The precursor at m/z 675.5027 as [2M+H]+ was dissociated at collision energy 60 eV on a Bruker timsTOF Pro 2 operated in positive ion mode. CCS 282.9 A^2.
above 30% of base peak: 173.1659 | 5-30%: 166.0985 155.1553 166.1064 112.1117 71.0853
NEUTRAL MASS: 337.2478
FORMULA: C17H31N5O2
PRECURSOR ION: C34H63N10O4+
FRAGMENTS: 173.1659 C9H21N2O+; 166.0985 C8H12N3O+; 155.1553 C9H19N2+; 112.1117 C7H14N+
RDBE: 5
NAME: N-(1-ethyl-3,5-dimethyl-1H-pyrazol-4-yl)-4-(2-hydroxy-2-methylpropyl)-2-methylpiperazine-1-carboxamide
SMILES: CCn1nc(C)c(NC(=O)N2CCN(CC(C)(C)O)CC2C)c1C
